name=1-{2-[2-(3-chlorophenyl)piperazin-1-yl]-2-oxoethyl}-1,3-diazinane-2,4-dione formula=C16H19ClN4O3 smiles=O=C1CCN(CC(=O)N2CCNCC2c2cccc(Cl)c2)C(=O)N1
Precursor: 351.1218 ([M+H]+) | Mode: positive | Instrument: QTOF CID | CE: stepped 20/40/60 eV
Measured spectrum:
84.0455,22 "C4H6NO+"
119.0736,3 "C8H9N+"
127.0511,64 "C5H7N2O2+"
154.0428,15 "C8H9ClN+"
155.0461,24
180.0588,9 "C10H11ClN+"
197.0850,100 "C10H14ClN2+"
334.0975,5 "C16H17ClN3O3+"
351.1228,68 "C16H20ClN4O3+"
Ion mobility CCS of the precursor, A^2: 185.3
